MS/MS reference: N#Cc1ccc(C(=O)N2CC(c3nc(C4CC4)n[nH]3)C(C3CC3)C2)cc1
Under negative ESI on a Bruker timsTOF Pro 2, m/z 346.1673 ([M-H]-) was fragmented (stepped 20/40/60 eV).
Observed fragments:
121.0643 = 22 (C8H9O-) / 134.0724 = 4 (C7H8N3-) / 172.0749 = 5 / 188.1206 = 5 (C11H14N3-) / 346.1662 = 100 (C20H20N5O-)
CCS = 200.0
